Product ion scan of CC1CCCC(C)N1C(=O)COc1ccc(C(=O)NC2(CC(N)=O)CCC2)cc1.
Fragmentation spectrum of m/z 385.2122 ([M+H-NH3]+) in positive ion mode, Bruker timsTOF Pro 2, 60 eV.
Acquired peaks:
[
112.112 ; intensité 100 = C7H14N+
95.086 ; intensité 8 = C7H11+
95.049 ; intensité 5 = C6H7O+
84.079 ; intensité 2 = C5H10N+
70.064 ; intensité 4 = C4H8N+
69.071 ; intensité 8 = C5H9+
]
CCS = 205.6
